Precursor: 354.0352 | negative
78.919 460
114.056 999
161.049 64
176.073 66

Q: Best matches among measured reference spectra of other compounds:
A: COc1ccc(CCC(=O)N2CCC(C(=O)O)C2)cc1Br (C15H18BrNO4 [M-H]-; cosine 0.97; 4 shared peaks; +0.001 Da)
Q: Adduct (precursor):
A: [M-H]-
Q: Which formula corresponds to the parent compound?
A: C15H18BrNO4
Q: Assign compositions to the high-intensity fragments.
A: 176.073 C10H10NO2-; 114.056 C5H8NO2-; 78.919 Br-
Q: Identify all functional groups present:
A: carboxylic acid, amide, methoxy, benzene ring, aryl bromide
Q: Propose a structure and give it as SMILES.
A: COc1ccc(CCC(=O)NCC2(C(=O)O)CC2)cc1Br
Q: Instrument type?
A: Bruker timsTOF Pro 2
Q: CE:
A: 40 eV
Q: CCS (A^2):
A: 179.7
